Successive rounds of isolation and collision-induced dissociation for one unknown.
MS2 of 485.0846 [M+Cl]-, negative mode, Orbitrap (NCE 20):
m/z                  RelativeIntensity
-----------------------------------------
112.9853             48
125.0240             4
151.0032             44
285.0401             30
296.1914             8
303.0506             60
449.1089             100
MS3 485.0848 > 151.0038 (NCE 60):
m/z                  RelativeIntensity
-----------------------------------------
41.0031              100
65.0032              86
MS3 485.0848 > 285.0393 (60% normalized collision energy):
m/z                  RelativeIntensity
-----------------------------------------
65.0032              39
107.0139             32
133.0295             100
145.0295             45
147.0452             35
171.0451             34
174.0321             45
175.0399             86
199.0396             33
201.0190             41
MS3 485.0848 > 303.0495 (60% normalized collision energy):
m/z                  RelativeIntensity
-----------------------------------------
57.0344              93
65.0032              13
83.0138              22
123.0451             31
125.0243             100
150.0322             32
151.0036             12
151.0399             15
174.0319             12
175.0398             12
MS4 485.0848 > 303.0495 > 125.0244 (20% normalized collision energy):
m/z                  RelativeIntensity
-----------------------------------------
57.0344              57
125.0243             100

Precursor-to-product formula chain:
C21H22ClO11- -(C14H19ClO7)-> C7H3O4-
FORMULA: C21H22O11
CLASS: Flavonoid glycosides
NP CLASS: Shikimates and Phenylpropanoids / Flavonoids / Dihydroflavonols
SMILES: CC1OC(OC2C(=O)c3c(O)cc(O)cc3OC2c2ccc(O)c(O)c2)C(O)C(O)C1O
